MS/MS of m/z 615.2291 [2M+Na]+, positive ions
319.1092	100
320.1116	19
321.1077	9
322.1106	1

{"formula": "C14H20N2O3S", "instrument": "Bruker timsTOF Pro 2", "collision_energy": "40 eV", "ccs": "247.1"}
